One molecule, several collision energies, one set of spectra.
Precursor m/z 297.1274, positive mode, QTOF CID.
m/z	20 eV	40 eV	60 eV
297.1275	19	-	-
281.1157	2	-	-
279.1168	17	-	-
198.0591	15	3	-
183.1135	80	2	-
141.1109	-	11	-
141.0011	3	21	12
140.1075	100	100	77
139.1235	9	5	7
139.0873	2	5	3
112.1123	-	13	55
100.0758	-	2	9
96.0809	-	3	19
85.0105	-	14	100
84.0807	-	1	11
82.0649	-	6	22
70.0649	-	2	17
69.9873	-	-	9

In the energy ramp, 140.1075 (C8H14NO+) starts as the base peak and 85.0105 (C4H5S+) ends as it.
What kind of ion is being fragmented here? [M+H]+
Give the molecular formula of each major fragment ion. 279.1168 C14H19N2O2S+, 198.0591 C9H12NO2S+, 183.1135 C9H15N2O2+, 141.0011 C6H5O2S+, 140.1075 C8H14NO+, 112.1123 C7H14N+, 96.0809 C6H10N+, 85.0105 C4H5S+
Top-ranked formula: C14H20N2O3S
Putative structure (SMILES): O=C(NCC(C)N1CCCCC1=O)c1ccc(SC)o1
